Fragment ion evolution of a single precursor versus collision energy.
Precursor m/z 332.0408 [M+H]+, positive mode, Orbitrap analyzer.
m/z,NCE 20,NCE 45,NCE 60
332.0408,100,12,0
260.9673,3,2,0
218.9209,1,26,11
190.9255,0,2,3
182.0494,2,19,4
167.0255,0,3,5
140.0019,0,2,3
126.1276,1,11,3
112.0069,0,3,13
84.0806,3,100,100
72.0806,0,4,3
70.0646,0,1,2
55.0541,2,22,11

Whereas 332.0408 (C14H20BrClNO+) is the most intense fragment under gentle conditions, 84.0806 (C5H10N+) prevails under harsh ones.
Q: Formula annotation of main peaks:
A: 218.9209 C7H5BrClO+; 182.0494 C10H11ClO+; 126.1276 C8H16N+; 112.0069 C6H5Cl+; 84.0806 C5H10N+; 55.0541 C4H7+
Q: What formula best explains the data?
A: C14H19BrClNO
Q: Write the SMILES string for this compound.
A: Clc1cc(Br)ccc1OCCCCN1CCCC1
